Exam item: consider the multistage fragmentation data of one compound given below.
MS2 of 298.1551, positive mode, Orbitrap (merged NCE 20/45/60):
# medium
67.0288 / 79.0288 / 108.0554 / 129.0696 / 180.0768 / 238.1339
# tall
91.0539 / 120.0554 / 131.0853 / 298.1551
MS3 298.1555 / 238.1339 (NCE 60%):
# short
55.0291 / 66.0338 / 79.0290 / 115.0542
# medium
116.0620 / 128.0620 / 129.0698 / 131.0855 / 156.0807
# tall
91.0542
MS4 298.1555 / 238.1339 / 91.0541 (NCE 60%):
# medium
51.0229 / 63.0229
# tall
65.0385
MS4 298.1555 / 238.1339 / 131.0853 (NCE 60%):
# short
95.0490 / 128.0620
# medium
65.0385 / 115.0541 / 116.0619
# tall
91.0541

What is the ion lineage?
C17H20N3O2+, minus C2H4O2 gives C15H16N3+, minus C8H9N3 gives C7H7+
C17H20N3O2+, minus C2H4O2 gives C15H16N3+, minus C5H5N3 gives C10H11+
Q: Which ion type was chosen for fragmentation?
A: [M+H]+
Q: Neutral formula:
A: C17H19N3O2
Q: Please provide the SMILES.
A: COC(=O)c1cc(C)nc(N2CCC(c3ccccc3)C2)n1
